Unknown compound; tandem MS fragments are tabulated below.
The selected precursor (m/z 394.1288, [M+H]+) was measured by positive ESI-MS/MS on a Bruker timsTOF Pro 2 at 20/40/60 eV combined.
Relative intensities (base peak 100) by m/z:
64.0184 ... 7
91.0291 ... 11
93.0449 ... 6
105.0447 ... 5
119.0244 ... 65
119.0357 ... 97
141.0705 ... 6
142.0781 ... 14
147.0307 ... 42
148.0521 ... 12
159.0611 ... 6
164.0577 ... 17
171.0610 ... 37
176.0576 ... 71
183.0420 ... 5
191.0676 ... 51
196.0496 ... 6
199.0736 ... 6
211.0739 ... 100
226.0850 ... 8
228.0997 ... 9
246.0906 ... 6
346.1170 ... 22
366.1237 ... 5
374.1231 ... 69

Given [M+H]+, one obtains M = 394.1288 - 1.0073 = 393.1215 Da.
Formula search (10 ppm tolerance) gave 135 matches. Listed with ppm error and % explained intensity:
C13H21FN5O6P +0.4 ppm, 85%
C13H21F2N7OS2 -0.5 ppm, 86%
C18H15F4N5O +0.6 ppm, 96%
C12H17F2N7O6 +1.7 ppm, 89%
C15H16F5N5O2 -2.3 ppm, 84%
Looks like C18H15F4N5O is the answer: fragments fit, +0.6 ppm, RDBE 12.
Candidate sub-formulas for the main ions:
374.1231 C18H15F3N5O+, loss of hydrogen fluoride (FH)
228.0997 C12H13F3N+, loss of C6H3FN4O
176.0576 C7H6N5O+, loss of C11H10F4
164.0577 C6H6N5O+, loss of C12H10F4
147.0307 C6H3N4O+, loss of C12H13F4N
119.0357 C5H3N4+, loss of C13H13F4NO
64.0184 C4H2N+, loss of C14H14F4N4O
Substructures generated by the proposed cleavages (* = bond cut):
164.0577 *N(*)C(=O)c1ccc2[nH]nnc2n1
147.0307 *C(=O)c1ccc2[nH]nnc2n1
119.0357 *c1ccc2[nH]nnc2n1
Structure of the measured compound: 4-fluoro-1-{1H-[1,2,3]triazolo[4,5-b]pyridine-5-carbonyl}-4-[2-(trifluoromethyl)phenyl]piperidine, C18H15F4N5O, O=C(c1ccc2[nH]nnc2n1)N1CCC(F)(c2ccccc2C(F)(F)F)CC1.
